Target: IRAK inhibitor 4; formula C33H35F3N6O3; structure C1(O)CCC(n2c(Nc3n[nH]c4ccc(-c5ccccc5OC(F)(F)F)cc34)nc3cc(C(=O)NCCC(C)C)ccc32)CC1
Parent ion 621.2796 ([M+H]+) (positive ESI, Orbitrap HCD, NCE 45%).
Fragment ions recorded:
81.0695 -> I=21, 410.1228 -> I=66, 523.2070 -> I=100
